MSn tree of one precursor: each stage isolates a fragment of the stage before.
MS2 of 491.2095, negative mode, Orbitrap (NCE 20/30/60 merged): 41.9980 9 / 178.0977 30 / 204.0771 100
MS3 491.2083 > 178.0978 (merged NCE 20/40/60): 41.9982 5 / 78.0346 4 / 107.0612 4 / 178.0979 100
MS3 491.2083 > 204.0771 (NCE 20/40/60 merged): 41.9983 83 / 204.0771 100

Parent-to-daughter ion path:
C27H28FN4O4- -(C18H16FNO3)-> C9H12N3O-
C27H28FN4O4- -(C17H18FNO2)-> C10H10N3O2-
adduct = [M-H]-
formula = C27H29FN4O4
smiles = COc1cc2c(cc1OC)C(c1ccc(F)cc1)N(C(=O)NC(C)C(=O)NCc1ccccn1)CC2
